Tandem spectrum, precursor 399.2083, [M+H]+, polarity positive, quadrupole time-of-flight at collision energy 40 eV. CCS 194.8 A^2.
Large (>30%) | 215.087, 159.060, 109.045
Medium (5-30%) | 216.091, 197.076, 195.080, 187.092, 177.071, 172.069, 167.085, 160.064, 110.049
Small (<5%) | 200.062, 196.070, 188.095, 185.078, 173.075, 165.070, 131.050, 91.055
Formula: C23H27FN2O3
Groups: lactam; secondary amine; benzene ring; aryl fluoride
Smiles: O=C1CCC(NCc2cccc(OCc3ccccc3F)c2)C(C2CCCO2)N1
